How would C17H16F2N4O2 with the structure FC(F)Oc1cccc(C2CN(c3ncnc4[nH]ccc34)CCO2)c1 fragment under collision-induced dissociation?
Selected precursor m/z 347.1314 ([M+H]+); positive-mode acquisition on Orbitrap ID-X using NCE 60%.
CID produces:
peak 44.050 / 585 | peak 93.045 / 906 | peak 118.040 / 777 | peak 119.048 / 280 | peak 120.056 / 210 | peak 134.071 / 741 | peak 136.051 / 255 | peak 143.060 / 185 | peak 147.066 / 490 | peak 159.067 / 440 | peak 161.082 / 999 | peak 203.093 / 210 | peak 207.079 / 167 | peak 208.087 / 169 | peak 221.082 / 193 | peak 235.098 / 910
